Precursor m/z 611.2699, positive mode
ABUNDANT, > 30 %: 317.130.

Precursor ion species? [2M+Na]+
Anyone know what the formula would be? C15H22N2O2S
Contained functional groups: alcohol, urea, piperidine, thiophene
Structural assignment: CC1C(O)CCCN1C(=O)NC(c1cccs1)C1CC1
Instrument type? Bruker timsTOF Pro 2
Which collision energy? 40 eV
Collision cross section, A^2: 239.7
